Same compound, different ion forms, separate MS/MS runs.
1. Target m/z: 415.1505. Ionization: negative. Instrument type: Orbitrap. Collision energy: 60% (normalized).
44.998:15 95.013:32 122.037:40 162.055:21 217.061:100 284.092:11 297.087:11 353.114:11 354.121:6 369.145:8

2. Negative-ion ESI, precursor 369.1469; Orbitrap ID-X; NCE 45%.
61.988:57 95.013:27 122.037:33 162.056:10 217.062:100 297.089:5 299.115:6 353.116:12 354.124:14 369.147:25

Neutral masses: 370.1523 from 415.1505 as [M+HCOO]-; 370.1542 from 369.1469 as [M-H]-.
FORMULA: C20H22N2O5
FRAGMENTS: from the [M-H]- precursor, 354.124 C19H18N2O5-; 353.116 C19H17N2O5-; 217.062 C11H9N2O3-; 162.056 C9H8NO2-; 122.037 C7H6O2-
SMILES: COc1cc(OC)cc(C(=O)Nc2ccc(N3CCCC3=O)c(OC)c2)c1
